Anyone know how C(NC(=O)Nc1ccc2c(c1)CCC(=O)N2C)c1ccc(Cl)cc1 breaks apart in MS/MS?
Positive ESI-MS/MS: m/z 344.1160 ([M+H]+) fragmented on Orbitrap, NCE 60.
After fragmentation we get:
s (> 30 %): m/z 125.0153
m (5–30 %): m/z 161.0710, 203.0816
w (≤ 5 %): m/z 133.0760, 176.0945, 177.1023
